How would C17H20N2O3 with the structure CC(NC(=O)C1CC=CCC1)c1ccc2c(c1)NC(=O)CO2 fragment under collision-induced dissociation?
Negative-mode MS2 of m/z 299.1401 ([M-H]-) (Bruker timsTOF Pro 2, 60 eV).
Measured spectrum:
Abundant (> 30 %): [119.050 [C8H7O-],144.046 [C9H6NO-],146.061 [C9H8NO-]]
Less abundant (5–30 %): [93.036 [C6H5O-],144.056]
